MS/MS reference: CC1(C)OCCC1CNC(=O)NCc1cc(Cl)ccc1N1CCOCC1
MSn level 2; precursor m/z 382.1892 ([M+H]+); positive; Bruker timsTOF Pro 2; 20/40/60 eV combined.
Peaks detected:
{"peak_list": [[152.0268,0.14],[180.0583,0.16],[182.0739,0.20],[210.0690,1.00],[253.0747,0.70],[382.1899,0.52]]}
